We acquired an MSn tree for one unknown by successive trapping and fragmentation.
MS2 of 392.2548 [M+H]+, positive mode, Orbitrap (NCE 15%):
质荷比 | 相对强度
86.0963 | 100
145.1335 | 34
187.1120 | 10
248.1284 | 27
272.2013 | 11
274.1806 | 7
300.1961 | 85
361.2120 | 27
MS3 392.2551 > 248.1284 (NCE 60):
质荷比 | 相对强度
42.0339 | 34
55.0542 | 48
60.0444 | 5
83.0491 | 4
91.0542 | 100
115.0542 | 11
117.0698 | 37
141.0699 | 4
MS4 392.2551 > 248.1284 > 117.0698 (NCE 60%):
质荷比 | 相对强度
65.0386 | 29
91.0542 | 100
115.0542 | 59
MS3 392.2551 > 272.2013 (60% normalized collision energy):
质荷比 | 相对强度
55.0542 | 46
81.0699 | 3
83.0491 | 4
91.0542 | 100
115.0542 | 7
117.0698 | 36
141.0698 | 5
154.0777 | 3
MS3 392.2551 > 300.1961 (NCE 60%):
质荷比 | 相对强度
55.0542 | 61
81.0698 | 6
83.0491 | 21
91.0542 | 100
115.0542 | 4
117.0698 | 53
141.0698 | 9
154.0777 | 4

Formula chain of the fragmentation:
C21H34N3O4+ -(C7H16N2O)-> C14H18NO3+ -(C5H9NO3)-> C9H9+
C21H34N3O4+ -(C3H8N2O3)-> C18H26NO+
C21H34N3O4+ -(C2H8N2O2)-> C19H26NO2+
1. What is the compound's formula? C21H33N3O4
2. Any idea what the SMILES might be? CNC(=O)C(NC(=O)C(CCCc1ccccc1)C(C)N(O)C=O)C(C)(C)C
